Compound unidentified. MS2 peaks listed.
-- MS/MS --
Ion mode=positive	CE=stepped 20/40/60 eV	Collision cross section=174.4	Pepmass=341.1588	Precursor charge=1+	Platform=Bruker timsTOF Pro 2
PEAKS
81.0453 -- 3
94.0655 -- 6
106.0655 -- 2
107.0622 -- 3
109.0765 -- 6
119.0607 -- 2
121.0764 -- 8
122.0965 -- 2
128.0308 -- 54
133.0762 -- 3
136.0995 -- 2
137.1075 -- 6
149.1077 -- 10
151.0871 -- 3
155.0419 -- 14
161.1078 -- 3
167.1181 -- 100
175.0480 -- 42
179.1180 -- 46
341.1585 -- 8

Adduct [M+H]+ -> M = 341.1588 - 1.0073 = 340.1515 Da
For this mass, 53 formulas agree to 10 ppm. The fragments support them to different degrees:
C16H19F3N4O +1.3 ppm, 98%
C13H20F4N4O2 -2.1 ppm, 91%
C12H21N8O2P -2.9 ppm, 78%
C14H24F3N2O2P -3.6 ppm, 92%
C11H22F2N6O2S +6.5 ppm, 91%
Selected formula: C16H19F3N4O (error +1.3 ppm, RDBE 8).
Main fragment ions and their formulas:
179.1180 C10H15N2O+, loss of C6H5F3N2
175.0480 C7H6F3N2+, loss of C9H14N2O
167.1181 C9H15N2O+, loss of C7H5F3N2
155.0419 C7H5F2N2+, loss of C9H15FN2O
128.0308 C6H4F2N+, loss of C10H16FN3O
In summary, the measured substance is CCn1cc(C2OCCC2CNc2ncccc2C(F)(F)F)cn1, of composition C16H19F3N4O.
Caveat: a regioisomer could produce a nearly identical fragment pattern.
